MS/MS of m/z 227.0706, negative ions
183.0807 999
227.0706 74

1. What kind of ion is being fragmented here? [M-H]-
2. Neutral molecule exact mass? 228.0786
3. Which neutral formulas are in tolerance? C6H16N2O5S (-0.5 ppm), C14H12O3 (-3.4 ppm), C7H9FN6O2 (+3.4 ppm), C5H14FN4O3P (-3.9 ppm); 9 CHNOPSFCl formulas within 5 ppm
4. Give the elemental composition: C14H12O3
5. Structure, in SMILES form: O=C(O)C1COc2ccc3ccccc3c2C1
6. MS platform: Orbitrap ID-X
7. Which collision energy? NCE 15%
